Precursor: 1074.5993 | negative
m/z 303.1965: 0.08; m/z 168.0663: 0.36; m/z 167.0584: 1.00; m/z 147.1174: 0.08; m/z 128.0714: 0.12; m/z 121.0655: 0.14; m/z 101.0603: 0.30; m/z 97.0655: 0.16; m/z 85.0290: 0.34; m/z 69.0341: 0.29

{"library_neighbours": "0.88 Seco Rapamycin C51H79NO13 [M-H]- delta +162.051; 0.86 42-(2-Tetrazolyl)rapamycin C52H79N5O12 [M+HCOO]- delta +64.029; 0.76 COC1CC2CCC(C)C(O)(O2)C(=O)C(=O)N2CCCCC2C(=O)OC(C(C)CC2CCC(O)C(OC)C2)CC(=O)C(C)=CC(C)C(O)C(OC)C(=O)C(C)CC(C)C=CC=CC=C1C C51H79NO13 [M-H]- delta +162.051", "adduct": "[M+HCOO]-", "neutral_mass": "1029.6025", "formula": "C56H87NO16", "class": "Phenylpropanoids and polyketides > Macrolide lactams", "smiles": "COC1CC2CCC(C)C(O)(O2)C(=O)C(=O)N2CCCCC2C(=O)OC(C(C)CC2CCC(OC(=O)C(C)(CO)CO)C(OC)C2)CC(=O)C(C)C=C(C)C(O)C(OC)C(=O)C(C)CC(C)C=CC=CC=C1C", "name": "Temsirolimus", "instrument": "Orbitrap ID-X", "collision_energy": "60% (normalized)"}
